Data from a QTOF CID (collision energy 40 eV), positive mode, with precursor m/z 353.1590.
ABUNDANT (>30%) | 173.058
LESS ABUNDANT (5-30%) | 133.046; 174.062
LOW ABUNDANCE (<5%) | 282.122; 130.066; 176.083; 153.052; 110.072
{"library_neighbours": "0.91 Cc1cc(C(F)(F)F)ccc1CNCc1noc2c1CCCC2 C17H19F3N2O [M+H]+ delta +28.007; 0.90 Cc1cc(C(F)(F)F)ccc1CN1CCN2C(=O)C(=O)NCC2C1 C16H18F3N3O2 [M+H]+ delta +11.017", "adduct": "[M+H]+", "neutral_mass": "352.1511", "formula": "C17H19F3N4O", "fragments": "176.083 C9H10N3O+, 173.058 C9H8F3+", "smiles": "Cc1cc(C(F)(F)F)ccc1CNC1CCN(c2cnn(C)c2)C1=O"}
